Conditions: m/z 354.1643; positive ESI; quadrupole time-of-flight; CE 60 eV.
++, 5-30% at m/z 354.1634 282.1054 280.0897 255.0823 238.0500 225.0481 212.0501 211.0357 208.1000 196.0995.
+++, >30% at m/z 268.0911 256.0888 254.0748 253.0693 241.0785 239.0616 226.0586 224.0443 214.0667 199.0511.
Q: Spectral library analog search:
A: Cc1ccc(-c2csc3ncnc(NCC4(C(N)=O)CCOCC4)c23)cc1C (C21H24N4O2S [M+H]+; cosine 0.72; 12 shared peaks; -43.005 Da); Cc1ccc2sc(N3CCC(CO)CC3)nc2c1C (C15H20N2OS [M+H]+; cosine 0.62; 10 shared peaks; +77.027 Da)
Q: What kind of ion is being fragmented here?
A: [M+H]+
Q: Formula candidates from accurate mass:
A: C20H23N3OS (+2.4 ppm), C11H23N5O8 (+6.7 ppm), C22H24ClNO (+6.7 ppm), C14H23ClF3N5 (-6.8 ppm); 55 CHNOPSFCl formulas within 10 ppm
Q: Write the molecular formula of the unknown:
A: C20H23N3OS
Q: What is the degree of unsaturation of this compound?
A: 11
Q: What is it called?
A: {1-[5-(3,4-dimethylphenyl)thieno[2,3-d]pyrimidin-4-yl]piperidin-3-yl}methanol
Q: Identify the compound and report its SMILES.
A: Cc1ccc(-c2csc3ncnc(N4CCCC(CO)C4)c23)cc1C
